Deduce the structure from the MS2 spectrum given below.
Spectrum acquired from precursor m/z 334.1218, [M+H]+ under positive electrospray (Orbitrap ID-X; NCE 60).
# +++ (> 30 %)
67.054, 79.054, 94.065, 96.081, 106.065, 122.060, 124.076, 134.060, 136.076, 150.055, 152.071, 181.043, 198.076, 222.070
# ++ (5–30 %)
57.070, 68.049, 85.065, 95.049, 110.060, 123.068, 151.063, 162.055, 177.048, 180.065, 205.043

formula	C16H19N3O3S
smiles	O=C(Nc1nc2c(s1)CCCC2)c1coc(C2CCOCC2)n1
